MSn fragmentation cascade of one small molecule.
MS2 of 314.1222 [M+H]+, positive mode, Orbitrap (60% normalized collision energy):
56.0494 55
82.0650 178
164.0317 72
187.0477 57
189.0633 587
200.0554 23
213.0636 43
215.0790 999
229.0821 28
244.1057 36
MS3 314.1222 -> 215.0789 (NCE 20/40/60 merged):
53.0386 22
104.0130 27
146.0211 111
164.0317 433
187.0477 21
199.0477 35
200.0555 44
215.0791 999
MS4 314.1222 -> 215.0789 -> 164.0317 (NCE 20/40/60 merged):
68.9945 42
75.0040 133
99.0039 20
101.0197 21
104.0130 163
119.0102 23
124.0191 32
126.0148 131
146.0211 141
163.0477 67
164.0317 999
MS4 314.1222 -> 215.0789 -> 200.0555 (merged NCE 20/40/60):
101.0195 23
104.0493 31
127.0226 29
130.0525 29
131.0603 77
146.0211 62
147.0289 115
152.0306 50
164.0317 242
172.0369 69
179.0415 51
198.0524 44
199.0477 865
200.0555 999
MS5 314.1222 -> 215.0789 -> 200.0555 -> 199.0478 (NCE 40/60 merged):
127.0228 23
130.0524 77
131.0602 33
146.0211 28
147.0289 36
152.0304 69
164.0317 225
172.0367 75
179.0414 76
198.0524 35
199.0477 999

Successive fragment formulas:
C13H15F3N5O+ -(C3H5N3O)-> C10H10F3N2+ -(CH6FN)-> C9H4F2N+
C13H15F3N5O+ -(C3H5N3O)-> C10H10F3N2+ -(CH3)-> C9H7F3N2+ -(H)-> C9H6F3N2+
Formula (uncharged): C13H14F3N5O. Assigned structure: FC(F)(F)c1ccc(N2CCN(Cc3nnco3)CC2)nc1.
